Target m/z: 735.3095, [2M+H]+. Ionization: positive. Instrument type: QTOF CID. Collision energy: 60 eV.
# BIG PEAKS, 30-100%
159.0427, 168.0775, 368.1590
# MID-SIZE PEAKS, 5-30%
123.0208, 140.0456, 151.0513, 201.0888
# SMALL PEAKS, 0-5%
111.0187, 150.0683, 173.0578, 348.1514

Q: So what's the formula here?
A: C18H20F3N3O2
Q: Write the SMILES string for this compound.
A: C1CCOc2c(C(=O)NC(c3cccc(C(F)(F)F)c3)C(C)C)cnn21
